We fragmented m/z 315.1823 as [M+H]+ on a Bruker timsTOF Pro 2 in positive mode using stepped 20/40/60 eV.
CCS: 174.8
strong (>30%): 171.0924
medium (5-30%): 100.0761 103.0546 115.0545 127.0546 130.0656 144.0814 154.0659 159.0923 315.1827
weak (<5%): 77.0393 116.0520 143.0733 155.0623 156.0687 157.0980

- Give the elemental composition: C17H22N4O2
- Structure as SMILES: CN1CCOC(C(=O)NCc2cn(C)nc2-c2ccccc2)C1
- Which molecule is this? 4-methyl-N-[(1-methyl-3-phenyl-1H-pyrazol-4-yl)methyl]morpholine-2-carboxamide
